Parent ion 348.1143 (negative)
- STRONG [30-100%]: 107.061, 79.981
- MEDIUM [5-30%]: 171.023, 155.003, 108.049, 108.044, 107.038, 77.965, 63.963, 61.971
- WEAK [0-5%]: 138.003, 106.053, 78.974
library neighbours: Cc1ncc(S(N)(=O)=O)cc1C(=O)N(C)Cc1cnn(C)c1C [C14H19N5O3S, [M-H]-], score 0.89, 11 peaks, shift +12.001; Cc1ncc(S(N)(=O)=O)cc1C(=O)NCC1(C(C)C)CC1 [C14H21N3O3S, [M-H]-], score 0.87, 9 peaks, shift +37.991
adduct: [M-H]-
formula: C15H19N5O3S
fragments: 171.023 C6H7N2O2S-, 107.061 C6H7N2-, 79.981 H2NO2S-
rdbe: 9
smiles: Cc1ncc(S(N)(=O)=O)cc1C(=O)N1CCCCC1c1ncc[nH]1
instrument: Bruker timsTOF Pro 2
collision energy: 60 eV
ccs: 175.3
